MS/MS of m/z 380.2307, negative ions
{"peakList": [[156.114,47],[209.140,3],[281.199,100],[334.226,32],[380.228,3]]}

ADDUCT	[M+HCOO]-
FORMULA	C17H29N5O2
PRECURSOR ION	C18H30N5O4-
SMILES	N#CCCNC(=O)CN1CCC(NC(=O)NC2CCCCC2)CC1
INSTRUMENT	Bruker timsTOF Pro 2
COLLISION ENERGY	20/40/60 eV combined
CCS	196.4
